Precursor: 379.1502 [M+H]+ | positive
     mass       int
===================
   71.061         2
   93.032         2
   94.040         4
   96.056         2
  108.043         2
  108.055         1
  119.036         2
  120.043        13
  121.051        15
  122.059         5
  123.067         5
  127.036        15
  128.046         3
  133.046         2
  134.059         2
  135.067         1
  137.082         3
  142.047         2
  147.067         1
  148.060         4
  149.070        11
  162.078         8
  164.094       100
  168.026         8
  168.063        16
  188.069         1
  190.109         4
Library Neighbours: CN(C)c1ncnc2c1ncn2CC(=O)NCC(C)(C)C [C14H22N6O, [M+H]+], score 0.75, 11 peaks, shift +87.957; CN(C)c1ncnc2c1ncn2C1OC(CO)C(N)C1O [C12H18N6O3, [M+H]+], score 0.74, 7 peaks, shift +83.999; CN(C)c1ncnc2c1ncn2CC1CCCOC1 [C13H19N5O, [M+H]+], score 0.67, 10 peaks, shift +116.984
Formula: C17H17F3N6O
Smiles: c1ccc(C(F)(F)F)c(NC(=O)C(C)n2cnc3c(N(C)C)ncnc32)c1
Instrument: Bruker timsTOF Pro 2
Collision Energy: 60 eV
Ccs: 183.2
